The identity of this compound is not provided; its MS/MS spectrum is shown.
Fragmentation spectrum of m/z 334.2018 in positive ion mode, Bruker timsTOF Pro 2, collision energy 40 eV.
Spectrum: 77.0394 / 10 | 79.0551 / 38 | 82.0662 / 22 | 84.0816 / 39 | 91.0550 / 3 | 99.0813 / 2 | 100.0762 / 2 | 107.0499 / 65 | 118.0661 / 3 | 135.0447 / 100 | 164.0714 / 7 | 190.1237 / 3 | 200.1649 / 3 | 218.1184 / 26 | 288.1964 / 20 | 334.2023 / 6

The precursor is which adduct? [M+H]+. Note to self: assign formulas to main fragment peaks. 135.0447 C8H7O2+, 107.0499 C7H7O+, 84.0816 C5H10N+. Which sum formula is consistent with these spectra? C19H27NO4. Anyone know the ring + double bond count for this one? 7. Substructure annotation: carboxylic acid; tertiary amine; benzene ring; piperidine. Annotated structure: O=C(O)C(c1ccccc1)N1CCC(OCC2CCCCO2)CC1.
